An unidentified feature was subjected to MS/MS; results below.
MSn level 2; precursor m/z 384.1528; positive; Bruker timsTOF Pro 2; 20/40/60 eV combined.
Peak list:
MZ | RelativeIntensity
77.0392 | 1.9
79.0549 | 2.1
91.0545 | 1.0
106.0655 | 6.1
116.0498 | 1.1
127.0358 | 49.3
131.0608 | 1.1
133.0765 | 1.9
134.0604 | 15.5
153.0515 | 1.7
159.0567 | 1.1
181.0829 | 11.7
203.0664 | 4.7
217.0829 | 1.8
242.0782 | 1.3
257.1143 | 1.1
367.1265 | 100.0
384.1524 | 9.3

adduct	[M+H]+
formula	C21H19F2N3O2
smiles	NC(=O)c1cccc(Cc2noc(C3(c4cc(F)cc(F)c4)CCCC3)n2)c1
